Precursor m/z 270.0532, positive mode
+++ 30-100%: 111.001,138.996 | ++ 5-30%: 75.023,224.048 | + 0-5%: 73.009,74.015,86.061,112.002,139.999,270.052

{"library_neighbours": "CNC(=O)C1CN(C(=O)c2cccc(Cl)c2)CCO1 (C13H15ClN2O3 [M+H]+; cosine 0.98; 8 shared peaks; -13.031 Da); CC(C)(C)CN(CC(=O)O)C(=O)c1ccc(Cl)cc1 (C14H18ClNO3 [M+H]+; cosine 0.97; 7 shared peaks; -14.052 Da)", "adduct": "[M+H]+", "candidate_formulas": "C12H12ClNO4 (+1.6 ppm), C10H8FN3O5 (+4.2 ppm), C7H12ClF4NO3 (+6.5 ppm); 33 CHNOPSFCl formulas within 10 ppm", "formula": "C12H12ClNO4", "fragments": "138.996 C7H4ClO+; 111.001 C6H4Cl+; 75.023 C6H3+", "smiles": "O=C(O)C1COCCN1C(=O)c1cccc(Cl)c1", "instrument": "Bruker timsTOF Pro 2", "collision_energy": "20/40/60 eV combined", "ccs": "156.8"}
